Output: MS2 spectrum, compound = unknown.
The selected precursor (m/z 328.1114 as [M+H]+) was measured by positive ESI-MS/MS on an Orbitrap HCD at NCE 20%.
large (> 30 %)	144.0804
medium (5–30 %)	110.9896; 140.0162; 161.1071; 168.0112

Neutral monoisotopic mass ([M+H]+): 328.1114 - 1.0073 = 327.1041 Da
Mass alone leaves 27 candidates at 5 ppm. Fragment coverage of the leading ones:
C17H17N3O2S -0.1 ppm, 100%
C8H19FN7O2PS -0.4 ppm, 100%
C15H11F2N7 -0.8 ppm, 92%
C9H19ClFN7OS -1.0 ppm, 100%
C14H18FN3O3S -3.6 ppm, 100%
Tied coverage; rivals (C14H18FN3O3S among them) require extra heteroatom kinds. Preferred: C17H17N3O2S, -0.1 ppm, RDBE 11.
Top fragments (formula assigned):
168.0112 C7H6NO2S+, loss of C10H12N2
161.1071 C10H13N2+, loss of C7H5NO2S
144.0804 C10H10N+, loss of C7H8N2O2S
140.0162 C6H6NOS+, loss of C11H12N2O
110.9896 C5H3OS+, loss of C12H15N3O
Structure: O=C(CNC(=O)c1cccs1)NCCc1c[nH]c2ccccc12 (C17H17N3O2S).
